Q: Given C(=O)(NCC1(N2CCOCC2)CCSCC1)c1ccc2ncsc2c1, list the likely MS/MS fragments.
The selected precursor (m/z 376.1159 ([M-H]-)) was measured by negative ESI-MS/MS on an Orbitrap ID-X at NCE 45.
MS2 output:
"m/z","Relative intensity","ion"
"376.1145","13","C18H22N3O2S2-"
"342.1270","5","C18H20N3O2S-"
"289.0461","6","C14H13N2OS2-"
"177.0117","100","C8H5N2OS-"
"152.1066","6",""
"134.0062","17","C7H4NS-"
"58.9955","6","C2H3S-"
"41.9980","13","CNO-"
